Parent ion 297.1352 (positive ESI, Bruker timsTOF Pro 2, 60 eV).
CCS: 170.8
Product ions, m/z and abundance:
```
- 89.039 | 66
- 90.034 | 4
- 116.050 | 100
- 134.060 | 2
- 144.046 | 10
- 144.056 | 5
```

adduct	[M+H]+
formula	C16H16N4O2
smiles	N#CCc1cccc(C(=O)NC2CC(O)C2n2cccn2)c1
